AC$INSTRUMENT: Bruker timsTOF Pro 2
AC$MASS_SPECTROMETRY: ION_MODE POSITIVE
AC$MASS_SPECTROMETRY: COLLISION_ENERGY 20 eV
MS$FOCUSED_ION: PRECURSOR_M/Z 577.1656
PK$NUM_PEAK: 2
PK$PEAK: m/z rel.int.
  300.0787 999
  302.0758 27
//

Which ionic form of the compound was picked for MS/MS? [2M+Na]+
Which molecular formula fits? C13H15N3O2S
